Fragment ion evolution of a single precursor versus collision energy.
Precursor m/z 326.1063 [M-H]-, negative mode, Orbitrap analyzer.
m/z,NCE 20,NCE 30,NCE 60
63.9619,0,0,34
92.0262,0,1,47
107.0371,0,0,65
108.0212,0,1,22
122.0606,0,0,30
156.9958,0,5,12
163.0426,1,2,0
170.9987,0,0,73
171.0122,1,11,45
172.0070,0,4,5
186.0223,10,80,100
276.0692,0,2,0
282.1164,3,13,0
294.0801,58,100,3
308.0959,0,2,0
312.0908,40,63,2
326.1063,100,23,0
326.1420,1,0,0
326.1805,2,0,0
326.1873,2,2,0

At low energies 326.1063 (C15H20NO5S-) dominates the spectrum; 186.0223 (C7H8NO3S-) does so at high energies.
Q: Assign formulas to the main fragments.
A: 312.0908 C14H18NO5S-, 294.0801 C14H16NO4S-, 282.1164 C14H20NO3S-, 186.0223 C7H8NO3S-, 171.0122 C7H7O3S-, 170.9987 C6H5NO3S-, 156.9958 C6H5O3S-, 122.0606 C7H8NO-
Q: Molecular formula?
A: C15H21NO5S
Q: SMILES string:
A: COc1cccc(S(=O)(=O)N2CCC(CCC(=O)O)CC2)c1
